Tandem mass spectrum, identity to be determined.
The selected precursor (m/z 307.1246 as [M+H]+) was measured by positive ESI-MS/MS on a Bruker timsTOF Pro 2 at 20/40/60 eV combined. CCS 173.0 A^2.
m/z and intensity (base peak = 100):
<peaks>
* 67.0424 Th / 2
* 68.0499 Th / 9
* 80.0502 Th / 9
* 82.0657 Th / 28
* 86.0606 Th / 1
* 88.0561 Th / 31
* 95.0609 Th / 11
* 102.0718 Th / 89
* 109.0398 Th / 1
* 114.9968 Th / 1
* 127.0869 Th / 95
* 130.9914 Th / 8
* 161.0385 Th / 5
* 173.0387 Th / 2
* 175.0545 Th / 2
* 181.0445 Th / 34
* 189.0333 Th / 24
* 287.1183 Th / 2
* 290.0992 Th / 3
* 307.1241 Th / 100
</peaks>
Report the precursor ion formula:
C11H20FN4O3S+
Fragment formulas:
189.0333 C6H9N2O3S+; 181.0445 C5H10FN2O2S+; 127.0869 C6H11N2O+; 102.0718 C5H9FN+; 95.0609 C5H7N2+; 88.0561 C4H7FN+; 82.0657 C5H8N+; 68.0499 C4H6N+
Composition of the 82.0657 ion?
C5H8N+
What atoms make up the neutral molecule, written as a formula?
C11H19FN4O3S
Calculate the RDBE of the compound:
4
Annotation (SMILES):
COCCn1cc(S(=O)(=O)NCC2CC(F)CN2)cn1
